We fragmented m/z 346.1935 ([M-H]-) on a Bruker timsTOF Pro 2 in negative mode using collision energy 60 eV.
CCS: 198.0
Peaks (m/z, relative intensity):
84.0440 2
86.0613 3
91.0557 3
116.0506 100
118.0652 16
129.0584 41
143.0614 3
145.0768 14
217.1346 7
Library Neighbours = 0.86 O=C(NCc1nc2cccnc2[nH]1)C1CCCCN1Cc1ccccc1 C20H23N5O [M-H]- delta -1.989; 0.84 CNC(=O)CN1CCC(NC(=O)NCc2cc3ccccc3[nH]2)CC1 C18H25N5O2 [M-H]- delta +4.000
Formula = C22H25N3O
Smiles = O=C(NCc1cc2ccccc2[nH]1)C1CCN(Cc2ccccc2)CC1
